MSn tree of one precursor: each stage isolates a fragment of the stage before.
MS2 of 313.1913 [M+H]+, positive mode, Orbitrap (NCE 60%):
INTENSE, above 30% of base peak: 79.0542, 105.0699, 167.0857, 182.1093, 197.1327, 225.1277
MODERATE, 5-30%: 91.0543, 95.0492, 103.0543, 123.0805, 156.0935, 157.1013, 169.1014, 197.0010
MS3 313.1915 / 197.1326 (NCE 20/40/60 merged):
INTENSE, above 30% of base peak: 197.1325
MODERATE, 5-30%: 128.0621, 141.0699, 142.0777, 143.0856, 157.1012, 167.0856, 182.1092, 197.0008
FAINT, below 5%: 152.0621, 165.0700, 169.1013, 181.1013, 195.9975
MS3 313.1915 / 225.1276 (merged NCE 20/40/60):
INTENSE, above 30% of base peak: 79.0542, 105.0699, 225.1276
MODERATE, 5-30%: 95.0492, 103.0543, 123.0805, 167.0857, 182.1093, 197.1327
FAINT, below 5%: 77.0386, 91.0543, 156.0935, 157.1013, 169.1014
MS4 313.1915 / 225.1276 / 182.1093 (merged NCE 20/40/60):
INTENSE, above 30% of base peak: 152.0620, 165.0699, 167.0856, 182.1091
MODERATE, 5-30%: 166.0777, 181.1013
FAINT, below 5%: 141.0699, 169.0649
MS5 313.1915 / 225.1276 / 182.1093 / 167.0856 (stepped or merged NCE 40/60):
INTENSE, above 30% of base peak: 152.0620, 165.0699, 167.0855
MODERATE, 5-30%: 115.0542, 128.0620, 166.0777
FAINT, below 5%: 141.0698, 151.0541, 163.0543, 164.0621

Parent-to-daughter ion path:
C19H25N2O2+, minus C4H8N2O2 gives C15H17+
C19H25N2O2+, minus C3H8N2O gives C16H17O+, minus C2H3O gives C14H14+, minus CH3 gives C13H11+
Question: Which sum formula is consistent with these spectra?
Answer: C19H24N2O2
Question: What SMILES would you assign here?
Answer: c1c(C)cc(C)cc1Oc1ccc(CNC(=O)C(C)N)cc1C
